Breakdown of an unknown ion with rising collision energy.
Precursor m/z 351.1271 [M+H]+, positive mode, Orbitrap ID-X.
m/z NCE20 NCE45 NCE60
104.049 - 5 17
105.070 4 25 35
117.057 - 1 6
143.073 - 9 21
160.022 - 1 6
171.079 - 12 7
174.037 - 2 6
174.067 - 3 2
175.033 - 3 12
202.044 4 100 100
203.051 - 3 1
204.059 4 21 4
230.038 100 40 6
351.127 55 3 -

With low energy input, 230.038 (C11H8N3OS+) is the prominent product ion; with high energy input, 202.044 (C10H8N3S+) is.
Fragments: 230.038 C11H8N3OS+; 204.059 C10H10N3S+; 202.044 C10H8N3S+; 143.073 C10H9N+; 105.070 C8H9+; 104.049 C7H6N+
Formula: C19H18N4OS
Smiles: Cc1ccc(CNC(=O)CSc2ccc(-c3ccncc3)nn2)cc1
